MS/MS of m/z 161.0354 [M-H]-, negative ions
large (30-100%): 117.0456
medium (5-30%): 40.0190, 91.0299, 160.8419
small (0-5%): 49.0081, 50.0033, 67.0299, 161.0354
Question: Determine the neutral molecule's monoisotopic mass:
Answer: 162.0429
Question: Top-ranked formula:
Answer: C8H6N2O2
Question: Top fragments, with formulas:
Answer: 117.0456 C7H5N2-
Question: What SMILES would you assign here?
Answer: O=C(O)c1cccc2nccn12
Question: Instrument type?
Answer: Orbitrap ID-X, MSn scans merged into one pseudo-MS2
Question: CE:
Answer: NCE 20/30/40/60 merged
